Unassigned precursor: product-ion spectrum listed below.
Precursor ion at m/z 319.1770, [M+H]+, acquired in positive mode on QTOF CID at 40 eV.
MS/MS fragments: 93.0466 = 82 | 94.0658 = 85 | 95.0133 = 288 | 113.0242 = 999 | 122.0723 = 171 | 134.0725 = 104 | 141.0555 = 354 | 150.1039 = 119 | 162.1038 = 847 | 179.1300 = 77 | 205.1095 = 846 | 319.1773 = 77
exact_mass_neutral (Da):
318.1692
Molecular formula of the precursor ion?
C16H23N4O3+
If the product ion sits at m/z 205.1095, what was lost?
C6H10O2
Empirical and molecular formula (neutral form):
C16H22N4O3
Molecular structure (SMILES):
c1(C2CC2)nnc(CNC(=O)C2(C(=O)OCC)CC2)n1C1CC1
